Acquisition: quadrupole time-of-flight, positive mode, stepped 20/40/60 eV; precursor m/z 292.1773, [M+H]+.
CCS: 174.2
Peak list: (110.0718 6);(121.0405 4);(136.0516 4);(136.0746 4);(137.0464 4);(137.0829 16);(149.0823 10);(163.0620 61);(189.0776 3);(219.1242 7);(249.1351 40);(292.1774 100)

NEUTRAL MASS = 291.1695
PRECURSOR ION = C14H22N5O2+
FRAGMENTS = 249.1351 C12H17N4O2+; 163.0620 C7H7N4O+; 137.0829 C6H9N4+
FORMULA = C14H21N5O2
RDBE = 7
GROUPS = amide; secondary amine; aniline nitrogen; piperazine; pyrimidine
SMILES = CC1CC(C(=O)Nc2cnc(N3CCNCC3)nc2)CO1
